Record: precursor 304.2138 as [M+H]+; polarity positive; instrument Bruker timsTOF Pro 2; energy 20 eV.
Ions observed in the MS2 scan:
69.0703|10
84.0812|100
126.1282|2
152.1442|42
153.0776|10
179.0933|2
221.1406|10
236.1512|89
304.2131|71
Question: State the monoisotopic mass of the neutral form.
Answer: 303.2059
Question: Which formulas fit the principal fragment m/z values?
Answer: 236.1512 C11H18N5O+; 221.1406 C11H17N4O+; 153.0776 C6H9N4O+; 84.0812 C5H10N+; 69.0703 C5H9+
Question: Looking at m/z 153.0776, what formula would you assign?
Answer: C6H9N4O+
Question: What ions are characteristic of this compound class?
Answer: 84.0812 = tetrahydropyridinium (piperidine type)
Question: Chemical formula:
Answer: C16H25N5O
Question: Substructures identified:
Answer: amide, secondary amine, piperidine
Question: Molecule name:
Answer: N-cyclopropyl-N-(1-cyclopropylethyl)-1-(piperidin-3-yl)-1H-1,2,4-triazole-3-carboxamide
Question: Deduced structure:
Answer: CC(C1CC1)N(C(=O)c1ncn(C2CCCNC2)n1)C1CC1
